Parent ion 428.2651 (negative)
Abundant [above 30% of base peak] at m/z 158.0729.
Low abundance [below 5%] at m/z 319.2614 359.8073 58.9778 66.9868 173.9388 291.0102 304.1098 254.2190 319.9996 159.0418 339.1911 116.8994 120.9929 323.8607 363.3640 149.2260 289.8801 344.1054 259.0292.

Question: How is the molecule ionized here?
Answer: [M+HCOO]-
Question: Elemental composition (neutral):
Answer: C22H33N5O
Question: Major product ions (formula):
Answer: 158.0729 C9H8N3-
Question: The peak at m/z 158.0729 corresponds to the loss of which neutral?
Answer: C14H26N2O3
Question: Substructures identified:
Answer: tertiary amine; urea; benzene ring; pyrazole
Question: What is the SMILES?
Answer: N(C(=O)NC1CCC(CN(C)C)CC1)c1cc(-c2ccccc2)nn1C(C)C
Question: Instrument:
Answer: Bruker timsTOF Pro 2
Question: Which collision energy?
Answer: 60 eV
Question: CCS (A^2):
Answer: 286.8
